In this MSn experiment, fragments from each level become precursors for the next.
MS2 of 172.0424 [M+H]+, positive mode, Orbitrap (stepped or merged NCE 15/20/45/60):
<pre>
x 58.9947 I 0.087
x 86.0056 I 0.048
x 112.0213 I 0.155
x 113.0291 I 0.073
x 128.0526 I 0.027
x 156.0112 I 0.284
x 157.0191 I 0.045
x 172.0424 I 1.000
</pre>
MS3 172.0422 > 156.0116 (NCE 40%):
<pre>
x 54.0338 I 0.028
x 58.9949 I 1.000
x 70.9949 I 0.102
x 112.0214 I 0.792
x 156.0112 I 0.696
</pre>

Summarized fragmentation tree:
C7H10NO2S+ -(CH4)-> C6H6NO2S+
Assigned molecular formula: C7H9NO2S
Structure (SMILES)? CC(C)c1ncc(C(=O)O)s1
